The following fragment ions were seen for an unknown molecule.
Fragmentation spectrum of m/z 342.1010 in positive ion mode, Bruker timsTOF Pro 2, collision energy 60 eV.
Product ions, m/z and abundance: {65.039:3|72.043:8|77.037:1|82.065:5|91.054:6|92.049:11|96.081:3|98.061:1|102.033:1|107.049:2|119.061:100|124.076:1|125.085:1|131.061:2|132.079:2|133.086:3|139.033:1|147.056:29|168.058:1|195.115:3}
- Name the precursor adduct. [M+H]+
- What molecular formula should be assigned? C18H16ClN3O2
- Best-matching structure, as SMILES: c12ccc(Cl)cc1CN(C(=O)Cn1c(=O)[nH]c3ccccc31)CC2
